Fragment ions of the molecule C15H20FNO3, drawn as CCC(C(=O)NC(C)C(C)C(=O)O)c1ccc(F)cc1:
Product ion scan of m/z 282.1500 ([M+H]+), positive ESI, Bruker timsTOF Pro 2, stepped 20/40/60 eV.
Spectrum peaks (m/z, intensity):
strong (>30%): 109.0452 137.0765
medium (5-30%): 83.0494 100.0760 118.0866 208.1133 264.1400
weak (<5%): 83.0296
